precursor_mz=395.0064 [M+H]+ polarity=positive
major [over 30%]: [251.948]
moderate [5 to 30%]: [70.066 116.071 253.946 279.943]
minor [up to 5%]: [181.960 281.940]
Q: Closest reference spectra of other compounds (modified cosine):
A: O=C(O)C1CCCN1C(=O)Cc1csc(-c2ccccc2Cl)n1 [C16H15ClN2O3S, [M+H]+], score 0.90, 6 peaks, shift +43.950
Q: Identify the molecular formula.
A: C16H15BrN2O3S
Q: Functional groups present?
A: carboxylic acid; amide; benzene ring; pyrrolidine; thiazole; aryl bromide
Q: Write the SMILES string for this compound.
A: O=C(O)C1CCCN1C(=O)Cc1csc(-c2cccc(Br)c2)n1
Q: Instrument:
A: Bruker timsTOF Pro 2
Q: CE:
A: 40 eV
Q: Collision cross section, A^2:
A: 181.6
